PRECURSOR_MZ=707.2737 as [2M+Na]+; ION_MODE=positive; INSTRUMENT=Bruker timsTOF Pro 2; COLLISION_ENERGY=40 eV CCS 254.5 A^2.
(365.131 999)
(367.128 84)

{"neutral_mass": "342.1413", "formula": "C16H23FN2O3S"}
